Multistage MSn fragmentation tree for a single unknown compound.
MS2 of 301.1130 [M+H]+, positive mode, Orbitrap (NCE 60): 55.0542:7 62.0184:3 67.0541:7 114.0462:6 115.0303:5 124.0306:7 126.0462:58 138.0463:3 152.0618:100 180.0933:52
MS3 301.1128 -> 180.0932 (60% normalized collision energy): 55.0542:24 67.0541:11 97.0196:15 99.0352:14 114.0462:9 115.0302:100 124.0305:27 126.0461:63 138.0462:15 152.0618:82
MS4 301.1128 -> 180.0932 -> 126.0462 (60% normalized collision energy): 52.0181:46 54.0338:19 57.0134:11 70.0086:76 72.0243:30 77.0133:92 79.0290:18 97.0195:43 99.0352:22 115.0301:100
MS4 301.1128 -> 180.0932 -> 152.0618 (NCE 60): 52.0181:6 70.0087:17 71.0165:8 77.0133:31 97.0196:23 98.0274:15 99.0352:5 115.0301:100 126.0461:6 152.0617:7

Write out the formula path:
C12H18FN4O2S+ -(C3H7NO2S)-> C9H11FN3+ -(C4H6)-> C5H5FN3+
C12H18FN4O2S+ -(C3H7NO2S)-> C9H11FN3+ -(C2H4)-> C7H7FN3+
formula: C12H17FN4O2S
smiles: O=S(=O)(NC1CCCN(c2ncc(F)cn2)C1)C1CC1
name: N-[1-(5-fluoropyrimidin-2-yl)piperidin-3-yl]cyclopropanesulfonamide
